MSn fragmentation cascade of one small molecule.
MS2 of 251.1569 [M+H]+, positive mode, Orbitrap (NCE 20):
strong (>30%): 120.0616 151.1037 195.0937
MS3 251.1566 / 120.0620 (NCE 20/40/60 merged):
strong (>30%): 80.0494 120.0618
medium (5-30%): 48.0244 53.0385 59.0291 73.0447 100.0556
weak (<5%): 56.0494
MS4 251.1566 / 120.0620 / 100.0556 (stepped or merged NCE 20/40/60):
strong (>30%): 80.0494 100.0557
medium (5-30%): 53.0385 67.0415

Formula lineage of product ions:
C11H21F2N2O2+, minus C6H13NO2 gives C5H8F2N+, minus FH gives C5H7FN+
{"formula": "C11H20F2N2O2", "smiles": "N1(C(=O)OC(C)(C)C)CC(F)(F)CC1CNC"}
